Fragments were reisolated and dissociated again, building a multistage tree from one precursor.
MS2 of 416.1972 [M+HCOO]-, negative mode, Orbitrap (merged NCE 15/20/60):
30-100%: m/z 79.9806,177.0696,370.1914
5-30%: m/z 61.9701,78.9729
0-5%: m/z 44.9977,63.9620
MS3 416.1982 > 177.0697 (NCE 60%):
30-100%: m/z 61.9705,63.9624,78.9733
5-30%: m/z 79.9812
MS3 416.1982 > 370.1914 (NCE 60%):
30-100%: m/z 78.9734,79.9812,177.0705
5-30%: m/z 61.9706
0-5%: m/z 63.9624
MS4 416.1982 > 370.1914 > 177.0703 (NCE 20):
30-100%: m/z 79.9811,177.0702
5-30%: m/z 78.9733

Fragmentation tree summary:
C17H30N5O5S- -(C11H17N3O3)-> C6H13N2O2S-
C17H30N5O5S- -(CH2O2)-> C16H28N5O3S- -(C10H15N3O)-> C6H13N2O2S-
Formula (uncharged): C16H29N5O3S. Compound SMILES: CCc1nn(C)c(CC)c1CNC(=O)N1CCC(CS(N)(=O)=O)CC1.
